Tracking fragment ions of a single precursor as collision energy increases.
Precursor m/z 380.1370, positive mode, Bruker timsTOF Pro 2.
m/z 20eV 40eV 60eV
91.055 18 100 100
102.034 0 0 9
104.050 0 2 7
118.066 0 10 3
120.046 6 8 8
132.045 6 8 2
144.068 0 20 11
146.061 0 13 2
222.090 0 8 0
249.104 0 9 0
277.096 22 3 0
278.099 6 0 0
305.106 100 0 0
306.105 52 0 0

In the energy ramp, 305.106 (C17H13N4O2+) starts as the base peak and 91.055 (C7H7+) ends as it.
Question: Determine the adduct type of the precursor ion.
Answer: [M+H]+
Question: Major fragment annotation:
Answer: 305.106 C17H13N4O2+, 146.061 C9H8NO+, 91.055 C7H7+
Question: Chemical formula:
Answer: C19H17N5O4
Question: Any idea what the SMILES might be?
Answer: O=C(O)CNC(=O)c1ccc(NC(=O)c2cn(Cc3ccccc3)nn2)cc1
